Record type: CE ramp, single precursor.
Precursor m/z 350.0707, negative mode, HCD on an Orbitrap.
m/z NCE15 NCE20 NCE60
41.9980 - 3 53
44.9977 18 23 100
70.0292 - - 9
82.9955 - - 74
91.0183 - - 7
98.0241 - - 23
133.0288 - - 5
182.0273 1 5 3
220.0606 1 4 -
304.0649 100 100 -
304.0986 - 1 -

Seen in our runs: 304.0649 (C15H14NO4S-) tops the low-energy scan, 44.9977 (CHO2-) tops the high-energy scan.
1. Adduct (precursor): [M+HCOO]-
2. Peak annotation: 304.0649 C15H14NO4S-; 98.0241 C4H4NO2-; 82.9955 C4H3S-; 44.9977 CHO2-; 41.9980 CNO-
3. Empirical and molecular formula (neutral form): C15H15NO4S
4. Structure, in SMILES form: CC(O)(CNC(=O)c1cccs1)c1ccc2c(c1)OCO2
